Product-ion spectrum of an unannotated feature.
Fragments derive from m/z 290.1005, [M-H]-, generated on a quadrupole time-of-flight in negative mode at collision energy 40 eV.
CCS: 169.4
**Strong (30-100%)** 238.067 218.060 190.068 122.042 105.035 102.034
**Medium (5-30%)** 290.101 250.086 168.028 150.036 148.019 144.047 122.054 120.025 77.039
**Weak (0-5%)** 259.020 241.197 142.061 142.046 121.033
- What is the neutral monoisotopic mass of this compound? 291.1071
- What's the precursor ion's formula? C16H14F2NO2-
- Which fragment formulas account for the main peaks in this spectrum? 122.042 C7H5FN-, 105.035 C7H5O-, 102.034 C7H4N-
- Assignment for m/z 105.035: C7H5O-
- Which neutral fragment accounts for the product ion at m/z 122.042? C9H9FO2
- Give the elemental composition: C16H15F2NO2
- IHD? 9
- Which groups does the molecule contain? amide, methoxy, benzene ring
- SMILES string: COC(C(=O)Nc1cccc(C(F)F)c1)c1ccccc1
- Name: N-[3-(difluoromethyl)phenyl]-2-methoxy-2-phenylacetamide
